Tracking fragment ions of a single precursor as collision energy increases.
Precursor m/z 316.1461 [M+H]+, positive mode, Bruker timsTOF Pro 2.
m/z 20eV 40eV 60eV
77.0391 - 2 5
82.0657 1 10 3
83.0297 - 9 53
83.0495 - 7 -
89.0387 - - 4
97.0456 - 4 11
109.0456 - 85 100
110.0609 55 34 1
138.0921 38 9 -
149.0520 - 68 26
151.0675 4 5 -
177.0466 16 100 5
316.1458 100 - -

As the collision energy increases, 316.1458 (C17H19FN3O2+) gives way to 109.0456 (C7H6F+) as the dominant ion.
{"formula": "C17H18FN3O2", "smiles": "CCc1noc(CC)c1Cc1nc(-c2ccc(C)c(F)c2)no1"}
